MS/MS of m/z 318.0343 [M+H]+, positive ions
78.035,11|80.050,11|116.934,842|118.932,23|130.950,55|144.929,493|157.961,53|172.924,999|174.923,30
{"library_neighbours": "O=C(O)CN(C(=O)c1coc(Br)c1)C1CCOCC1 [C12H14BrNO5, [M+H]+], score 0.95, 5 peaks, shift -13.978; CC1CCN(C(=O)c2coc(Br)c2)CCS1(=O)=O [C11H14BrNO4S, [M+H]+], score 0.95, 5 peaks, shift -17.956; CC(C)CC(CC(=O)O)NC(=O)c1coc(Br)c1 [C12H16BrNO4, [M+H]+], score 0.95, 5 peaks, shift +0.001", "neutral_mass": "317.0263", "formula": "C12H16BrNO4", "groups": "amide; methoxy; pyrrolidine; furan; aryl bromide", "smiles": "COCC1CC(OC)CN1C(=O)c1coc(Br)c1", "name": "(2S,4R)-1-(5-bromofuran-3-carbonyl)-4-methoxy-2-(methoxymethyl)pyrrolidine", "instrument": "Bruker timsTOF Pro 2", "collision_energy": "60 eV"}
